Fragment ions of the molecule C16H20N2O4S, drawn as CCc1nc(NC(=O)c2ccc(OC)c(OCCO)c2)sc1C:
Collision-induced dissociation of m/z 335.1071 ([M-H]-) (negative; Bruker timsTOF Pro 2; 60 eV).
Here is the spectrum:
79.0187:13; 98.0198:18; 105.0224:14; 106.0540:34; 107.0150:22; 107.0625:14; 108.0221:22; 118.0296:10 = C7H4NO-; 126.0372:10 = C6H8NS-; 140.0415:100 = C6H8N2S-; 141.0493:8 = C6H9N2S-; 161.0361:23; 175.0157:38; 176.0233:12; 189.0306:25; 203.0472:8
